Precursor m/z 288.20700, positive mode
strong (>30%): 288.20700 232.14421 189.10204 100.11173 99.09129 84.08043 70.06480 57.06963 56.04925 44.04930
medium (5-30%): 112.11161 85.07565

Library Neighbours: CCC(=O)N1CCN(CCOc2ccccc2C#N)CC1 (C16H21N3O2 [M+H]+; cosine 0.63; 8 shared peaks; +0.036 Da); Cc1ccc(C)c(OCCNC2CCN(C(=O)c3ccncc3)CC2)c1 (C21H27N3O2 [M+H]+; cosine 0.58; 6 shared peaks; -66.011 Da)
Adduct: [M+H]+
Neutral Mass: 287.1998
Formula: C17H25N3O
Groups: tertiary amine, nitrile, benzene ring, piperazine
Smiles: CC(C)CN1CCN(CCOc2cccc(C#N)c2)CC1
Instrument: Orbitrap ID-X
Collision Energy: NCE 45%
